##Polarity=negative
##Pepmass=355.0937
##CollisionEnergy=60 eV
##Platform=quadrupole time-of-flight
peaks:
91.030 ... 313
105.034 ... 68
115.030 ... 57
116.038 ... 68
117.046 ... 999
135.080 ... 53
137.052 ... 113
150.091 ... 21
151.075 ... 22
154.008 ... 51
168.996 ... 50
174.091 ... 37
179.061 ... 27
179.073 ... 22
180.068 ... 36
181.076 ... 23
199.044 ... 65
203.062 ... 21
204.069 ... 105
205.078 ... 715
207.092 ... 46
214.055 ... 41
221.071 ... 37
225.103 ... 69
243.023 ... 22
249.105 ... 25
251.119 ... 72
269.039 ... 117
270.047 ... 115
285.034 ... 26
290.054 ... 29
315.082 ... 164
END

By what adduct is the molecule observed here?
[M-H]-
Top-ranked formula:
C16H18F2N2O3S
Write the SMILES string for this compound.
CCOCc1cccc(S(=O)(=O)Nc2cccc(C(C)(F)F)n2)c1
